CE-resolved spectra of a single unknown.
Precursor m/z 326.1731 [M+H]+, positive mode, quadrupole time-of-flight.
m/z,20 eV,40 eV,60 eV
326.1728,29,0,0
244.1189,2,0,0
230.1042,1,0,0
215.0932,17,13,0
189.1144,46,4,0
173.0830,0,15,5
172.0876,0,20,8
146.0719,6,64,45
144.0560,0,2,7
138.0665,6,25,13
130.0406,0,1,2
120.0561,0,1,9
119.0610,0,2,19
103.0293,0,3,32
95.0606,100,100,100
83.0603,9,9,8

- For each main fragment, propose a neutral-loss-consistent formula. 215.0932 C11H11N4O+, 189.1144 C10H13N4+, 173.0830 C9H9N4+, 172.0876 C10H10N3+, 146.0719 C8H8N3+, 138.0665 C6H8N3O+, 119.0610 C7H7N2+, 103.0293 C6H3N2+
- what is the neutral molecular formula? C16H19N7O
- SMILES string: Cn1nccc1CNC(=O)N1CCN(c2ccc(C#N)cn2)CC1
